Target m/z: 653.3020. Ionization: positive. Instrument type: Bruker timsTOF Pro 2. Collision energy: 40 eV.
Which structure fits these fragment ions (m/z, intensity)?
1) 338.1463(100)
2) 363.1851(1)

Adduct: [2M+Na]+
Neutral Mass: 315.1558
Formula: C15H20F3N3O
